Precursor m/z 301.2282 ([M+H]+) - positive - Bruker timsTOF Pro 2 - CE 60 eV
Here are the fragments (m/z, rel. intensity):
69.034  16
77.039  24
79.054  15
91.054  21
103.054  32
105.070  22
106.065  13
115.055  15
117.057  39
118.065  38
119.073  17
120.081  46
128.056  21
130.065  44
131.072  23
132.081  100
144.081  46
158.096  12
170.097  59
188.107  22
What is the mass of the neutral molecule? 300.2202
Precursor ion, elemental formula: C19H29N2O+
Q: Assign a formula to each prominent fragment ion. 170.097 C12H12N+, 132.081 C9H10N+, 120.081 C8H10N+
What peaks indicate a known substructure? 77.039 = phenyl
Elemental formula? C19H28N2O
Elucidated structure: CC(NCC1CCCCC1)c1cccc(N2CCCC2=O)c1
